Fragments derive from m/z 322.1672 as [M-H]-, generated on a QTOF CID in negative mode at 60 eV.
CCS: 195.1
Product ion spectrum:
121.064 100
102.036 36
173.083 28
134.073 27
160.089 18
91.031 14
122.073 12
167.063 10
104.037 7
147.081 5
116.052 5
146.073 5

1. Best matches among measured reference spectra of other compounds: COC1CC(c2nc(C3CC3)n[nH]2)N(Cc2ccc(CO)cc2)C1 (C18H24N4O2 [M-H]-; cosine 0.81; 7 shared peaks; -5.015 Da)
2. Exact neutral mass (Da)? 323.1746
3. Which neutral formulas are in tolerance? C14H26FNO6 (+0.2 ppm), C18H21N5O (-0.4 ppm), C15H30FNOS2 (-2.5 ppm), C17H25NO5 (+3.7 ppm), C15H27F2NO2S (+4.4 ppm); 21 CHNOPSFCl formulas within 10 ppm
4. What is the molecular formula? C18H21N5O
5. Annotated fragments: 173.083 C9H9N4-, 167.063 C11H7N2-, 160.089 C9H10N3-, 134.073 C7H8N3-, 122.073 C6H8N3-, 104.037 C6H4N2-, 102.036 C7H4N-, 91.031 C5H3N2-
6. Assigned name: 3-{[(2S,4R)-2-(3-cyclopropyl-1H-1,2,4-triazol-5-yl)-4-methoxypyrrolidin-1-yl]methyl}benzonitrile
7. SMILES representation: COC1CC(c2nc(C3CC3)n[nH]2)N(Cc2cccc(C#N)c2)C1
